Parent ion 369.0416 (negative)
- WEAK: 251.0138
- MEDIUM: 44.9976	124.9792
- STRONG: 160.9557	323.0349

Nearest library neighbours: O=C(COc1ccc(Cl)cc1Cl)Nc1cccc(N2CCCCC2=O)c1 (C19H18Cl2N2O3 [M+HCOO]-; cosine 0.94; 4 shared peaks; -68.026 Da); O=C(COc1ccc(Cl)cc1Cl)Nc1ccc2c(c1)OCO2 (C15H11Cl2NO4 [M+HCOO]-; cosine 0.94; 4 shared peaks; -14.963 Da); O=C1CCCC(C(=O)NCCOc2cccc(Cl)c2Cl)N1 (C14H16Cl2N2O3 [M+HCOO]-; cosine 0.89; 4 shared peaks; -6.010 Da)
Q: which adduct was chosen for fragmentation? [M+HCOO]-
Possible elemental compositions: C15H14Cl2N2O2 (+0.5 ppm), C14H14ClN2O3P (+1.1 ppm), C8H15F3N2O4S2 (+2.7 ppm), C13H13ClN4O2S (-4.3 ppm), C10H16N2O6S2 (-4.9 ppm); 55 CHNOPSFCl formulas within 5 ppm
Which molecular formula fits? C15H14Cl2N2O2
Q: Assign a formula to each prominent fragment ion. 323.0349 C15H13Cl2N2O2-
Which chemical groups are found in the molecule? amide, benzene ring, pyridine, aryl chloride
Candidate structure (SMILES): CC(Oc1ccc(Cl)cc1Cl)C(=O)NCc1ccncc1
Instrument: Orbitrap ID-X
Which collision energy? merged NCE 15/20/60
